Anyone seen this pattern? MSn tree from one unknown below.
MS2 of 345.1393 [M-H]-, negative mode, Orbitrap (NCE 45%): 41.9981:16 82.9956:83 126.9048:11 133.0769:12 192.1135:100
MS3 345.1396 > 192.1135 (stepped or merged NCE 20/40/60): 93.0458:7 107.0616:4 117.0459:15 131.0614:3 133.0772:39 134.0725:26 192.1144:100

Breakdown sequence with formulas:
C17H21N4O2S- -(C7H7NOS)-> C10H14N3O-
formula: C17H22N4O2S
smiles: O=C(CN1CCc2[nH]cnc2C12CCOCC2)NCc1cccs1
